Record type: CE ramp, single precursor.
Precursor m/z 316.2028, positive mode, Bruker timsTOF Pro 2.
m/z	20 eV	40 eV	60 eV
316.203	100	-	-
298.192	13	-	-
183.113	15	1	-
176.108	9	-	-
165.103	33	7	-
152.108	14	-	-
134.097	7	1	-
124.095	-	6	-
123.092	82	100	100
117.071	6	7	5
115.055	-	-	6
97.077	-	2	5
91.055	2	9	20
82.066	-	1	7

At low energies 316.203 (C18H26N3O2+) dominates the spectrum; 123.092 (C7H11N2+) does so at high energies.
adduct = [M+H]+
formula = C18H25N3O2
smiles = Cc1n[nH]c(C)c1C(C)CC(=O)NCC(O)Cc1ccccc1
